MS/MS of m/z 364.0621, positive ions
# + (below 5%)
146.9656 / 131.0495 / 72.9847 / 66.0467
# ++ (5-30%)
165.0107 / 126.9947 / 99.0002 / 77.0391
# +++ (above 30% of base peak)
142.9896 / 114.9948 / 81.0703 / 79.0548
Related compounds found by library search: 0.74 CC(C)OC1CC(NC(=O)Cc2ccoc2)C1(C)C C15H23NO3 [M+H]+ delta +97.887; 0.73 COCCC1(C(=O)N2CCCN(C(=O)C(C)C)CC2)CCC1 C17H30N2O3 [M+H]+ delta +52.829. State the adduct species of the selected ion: [M+H]+. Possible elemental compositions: C14H18ClNO6S (+1.3 ppm), C15H11ClFN5O3 (+3.8 ppm), C14H11FN5O4P (+4.3 ppm), C10H16F2NO9P (+4.8 ppm); 131 CHNOPSFCl formulas within 10 ppm. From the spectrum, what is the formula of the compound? C14H18ClNO6S. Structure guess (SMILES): C1(COc2ccc(Cl)cc2S(=O)(=O)NCC(=O)O)CCCCO1. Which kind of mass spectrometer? Bruker timsTOF Pro 2. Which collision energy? 60 eV. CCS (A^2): 176.9.
